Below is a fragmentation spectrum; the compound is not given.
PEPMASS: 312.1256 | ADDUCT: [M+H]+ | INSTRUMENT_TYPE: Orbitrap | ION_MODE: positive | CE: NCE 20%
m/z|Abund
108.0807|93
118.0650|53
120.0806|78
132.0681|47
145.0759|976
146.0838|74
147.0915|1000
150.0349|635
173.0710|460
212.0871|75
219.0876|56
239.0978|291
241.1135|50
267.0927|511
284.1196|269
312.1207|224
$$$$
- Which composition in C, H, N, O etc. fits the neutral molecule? C16H14FN5O
- Write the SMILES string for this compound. Cc1ccccc1-n1nnc(C(=O)Nc2ccc(F)cc2)c1N
